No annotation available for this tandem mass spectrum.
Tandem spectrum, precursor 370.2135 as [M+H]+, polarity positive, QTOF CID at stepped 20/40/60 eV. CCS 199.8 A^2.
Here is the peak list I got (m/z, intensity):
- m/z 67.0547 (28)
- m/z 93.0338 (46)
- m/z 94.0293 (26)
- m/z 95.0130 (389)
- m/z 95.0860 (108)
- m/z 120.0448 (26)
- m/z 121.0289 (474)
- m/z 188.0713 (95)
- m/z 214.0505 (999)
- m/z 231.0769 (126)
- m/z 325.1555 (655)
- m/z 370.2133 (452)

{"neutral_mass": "369.2052", "precursor_ion": "C21H28N3O3+", "fragments": "325.1555 C19H21N2O3+, 231.0769 C12H11N2O3+, 214.0505 C12H8NO3+, 95.0860 C7H11+, 95.0130 C5H3O2+", "neutral_losses": "C2H7N (dimethylamine or ethylamine) to 325.1555", "formula": "C21H27N3O3", "rdbe": "10", "groups": "amide; tertiary amine; benzene ring; furan", "smiles": "c1coc(C(=O)Nc2ccc(C(=O)NCC3(N(C)C)CCCCC3)cc2)c1"}
